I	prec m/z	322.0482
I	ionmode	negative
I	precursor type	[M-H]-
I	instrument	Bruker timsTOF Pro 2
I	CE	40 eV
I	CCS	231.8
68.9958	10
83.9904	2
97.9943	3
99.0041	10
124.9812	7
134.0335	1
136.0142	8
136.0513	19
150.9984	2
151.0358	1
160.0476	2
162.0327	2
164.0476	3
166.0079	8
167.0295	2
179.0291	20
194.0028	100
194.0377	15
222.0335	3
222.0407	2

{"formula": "C11H12F3N3O3S", "name": "2,2,2-trifluoroethyl 2-[(1,3-thiazol-2-yl)carbamoyl]pyrrolidine-1-carboxylate", "smiles": "O=C(Nc1nccs1)C1CCCN1C(=O)OCC(F)(F)F"}
